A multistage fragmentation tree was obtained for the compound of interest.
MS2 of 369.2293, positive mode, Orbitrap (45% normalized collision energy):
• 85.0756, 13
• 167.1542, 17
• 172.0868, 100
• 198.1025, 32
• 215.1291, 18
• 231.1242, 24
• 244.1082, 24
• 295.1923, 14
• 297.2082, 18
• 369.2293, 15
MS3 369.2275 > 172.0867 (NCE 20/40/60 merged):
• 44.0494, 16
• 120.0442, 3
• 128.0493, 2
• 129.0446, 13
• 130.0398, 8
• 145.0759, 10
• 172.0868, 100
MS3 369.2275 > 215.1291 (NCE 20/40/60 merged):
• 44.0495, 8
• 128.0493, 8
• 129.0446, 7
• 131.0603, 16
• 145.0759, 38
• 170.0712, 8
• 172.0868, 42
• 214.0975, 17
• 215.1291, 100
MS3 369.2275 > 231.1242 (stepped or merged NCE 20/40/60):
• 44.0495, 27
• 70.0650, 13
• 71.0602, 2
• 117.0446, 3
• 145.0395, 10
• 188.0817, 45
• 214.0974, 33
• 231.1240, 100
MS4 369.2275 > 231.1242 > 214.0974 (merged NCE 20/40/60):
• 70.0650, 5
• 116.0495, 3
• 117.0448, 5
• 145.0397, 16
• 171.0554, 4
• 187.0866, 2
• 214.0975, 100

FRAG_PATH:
C21H29N4O2+ -(C11H19NO2)-> C10H10N3+
C21H29N4O2+ -(C9H14O2)-> C12H15N4+
C21H29N4O2+ -(C9H14O)-> C12H15N4O+ -(H3N)-> C12H12N3O+
{"adduct": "[M+H]+", "formula": "C21H28N4O2", "smiles": "CCOC(=O)c1nc(N2CCN(C3CCCCC3)CC2)c2ccccc2n1"}
